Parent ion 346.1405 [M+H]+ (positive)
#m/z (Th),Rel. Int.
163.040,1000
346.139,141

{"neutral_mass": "345.1325", "formula": "C17H19N3O5", "groups": "amide, benzene ring, morpholine", "smiles": "O1CCOc2c1cccc2C(=O)N1CC(C)OC(c2nnc(C)o2)C1", "instrument": "Bruker timsTOF Pro 2", "collision_energy": "20 eV", "ccs": "175.6"}
